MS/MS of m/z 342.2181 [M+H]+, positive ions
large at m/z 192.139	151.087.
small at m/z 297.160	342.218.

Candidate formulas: C20H27N3O2 (+1.5 ppm), C12H31N5O4S (+3.4 ppm), C18H26F3N3 (+8.6 ppm); 29 CHNOPSFCl formulas within 10 ppm. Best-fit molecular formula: C20H27N3O2. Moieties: amide, alcohol, tertiary amine, benzene ring, piperidine. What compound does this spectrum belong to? 5-{[(3R,4R)-3-(hydroxymethyl)-4-phenylpiperidin-1-yl]methyl}-N,N-dimethyl-1H-pyrrole-2-carboxamide. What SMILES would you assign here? c1cc(CN2CCC(c3ccccc3)C(CO)C2)[nH]c1C(=O)N(C)C. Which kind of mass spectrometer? Bruker timsTOF Pro 2. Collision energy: 20 eV. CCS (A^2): 185.8.
